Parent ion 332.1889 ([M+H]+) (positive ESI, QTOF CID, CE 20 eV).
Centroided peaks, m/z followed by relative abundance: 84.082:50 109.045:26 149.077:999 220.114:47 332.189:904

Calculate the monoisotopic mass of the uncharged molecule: 331.1808
Possible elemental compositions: C17H22FN5O (+2.4 ppm), C14H28F3NO2S (+7.1 ppm), C14H26FN5OS (-7.8 ppm); 25 CHNOPSFCl formulas within 10 ppm
What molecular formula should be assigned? C17H22FN5O
Precursor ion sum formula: C17H23FN5O+
Report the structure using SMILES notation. CC(C)c1nnnn1CC(=O)N(C)C(c1ccc(F)cc1)C1CC1
